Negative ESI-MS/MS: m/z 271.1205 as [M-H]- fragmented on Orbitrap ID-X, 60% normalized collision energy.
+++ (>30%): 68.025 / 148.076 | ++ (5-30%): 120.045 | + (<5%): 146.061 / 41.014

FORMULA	C14H16N4O2
PRECURSOR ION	C14H15N4O2-
FRAGMENTS	148.076 C9H10NO-, 120.045 C7H6NO-, 68.025 C2H2N3-
GROUPS	amide; phenol; benzene ring
SMILES	C(C)(C(=O)N1CCCc2cccc(O)c21)n1cncn1
